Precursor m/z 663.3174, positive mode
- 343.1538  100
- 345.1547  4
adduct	[2M+Na]+
formula	C19H20N4O
instrument	Bruker timsTOF Pro 2
collision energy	20 eV
ccs	277.0
